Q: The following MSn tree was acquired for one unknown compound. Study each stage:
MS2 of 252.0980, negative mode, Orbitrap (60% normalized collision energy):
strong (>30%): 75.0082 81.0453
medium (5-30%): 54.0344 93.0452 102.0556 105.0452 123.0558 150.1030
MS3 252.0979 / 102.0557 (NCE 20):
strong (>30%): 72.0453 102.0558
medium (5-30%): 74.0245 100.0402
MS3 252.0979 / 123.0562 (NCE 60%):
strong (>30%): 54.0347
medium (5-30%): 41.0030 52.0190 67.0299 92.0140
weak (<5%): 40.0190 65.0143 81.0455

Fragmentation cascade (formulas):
C11H14N3O4-, minus C7H6N2O2 gives C4H8NO2-
C11H14N3O4-, minus C5H7NO3 gives C6H7N2O-
1. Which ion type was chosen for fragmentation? [M-H]-
2. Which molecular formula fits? C11H15N3O4
3. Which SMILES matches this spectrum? CCN1C(=O)COC(C(=O)O)C1c1ccnn1C
